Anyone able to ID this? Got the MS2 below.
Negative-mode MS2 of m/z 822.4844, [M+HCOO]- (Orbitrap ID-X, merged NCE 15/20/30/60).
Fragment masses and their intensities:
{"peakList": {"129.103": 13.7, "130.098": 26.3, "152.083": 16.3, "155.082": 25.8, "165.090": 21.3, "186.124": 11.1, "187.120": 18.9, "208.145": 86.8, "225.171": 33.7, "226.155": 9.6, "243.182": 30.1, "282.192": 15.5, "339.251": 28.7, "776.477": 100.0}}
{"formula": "C36H63N11O8", "name": "2-furoyl-LIGRLO-amide", "smiles": "CCC(C)C(NC(=O)C(CC(C)C)NC(=O)c1ccco1)C(=O)NCC(=O)NC(CCCN=C(N)N)C(=O)NC(CC(C)C)C(=O)NC(CCCN)C(N)=O"}
